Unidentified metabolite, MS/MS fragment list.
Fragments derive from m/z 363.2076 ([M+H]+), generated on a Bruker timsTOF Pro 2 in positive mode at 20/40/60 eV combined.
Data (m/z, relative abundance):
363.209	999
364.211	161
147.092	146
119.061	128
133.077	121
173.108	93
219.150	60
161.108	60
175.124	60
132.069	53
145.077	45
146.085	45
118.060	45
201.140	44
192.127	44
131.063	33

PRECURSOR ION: C23H27N2O2+
FORMULA: C23H26N2O2
GROUPS: alcohol, aniline nitrogen, benzene ring, piperidine
SMILES: O(CCNc1ccccc1N1CCC(O)CC1)c1ccc2ccccc2c1
